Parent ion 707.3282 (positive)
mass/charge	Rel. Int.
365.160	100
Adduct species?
[2M+Na]+
Neutral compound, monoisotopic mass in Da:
342.1692
Give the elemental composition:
C18H22N4O3
Instrument:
Bruker timsTOF Pro 2
Energy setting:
40 eV
CCS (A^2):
262.0
